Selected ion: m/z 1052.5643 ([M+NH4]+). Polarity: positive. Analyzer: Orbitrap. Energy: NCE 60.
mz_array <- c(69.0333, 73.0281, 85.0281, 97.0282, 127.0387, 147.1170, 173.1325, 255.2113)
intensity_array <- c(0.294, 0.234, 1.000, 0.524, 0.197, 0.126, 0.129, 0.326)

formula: C50H82O22
np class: Terpenoids / Steroids
smiles: CC1CCC2(OC1)OC1CC3C4CCC5CC(OC6OC(CO)C(OC7OC(COC8OCC(O)C(O)C8O)C(OC8OC(CO)C(O)C(O)C8O)C(O)C7O)C(O)C6O)CCC5(C)C4CCC3(C)C1C2C
reported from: Asparagus filicinus
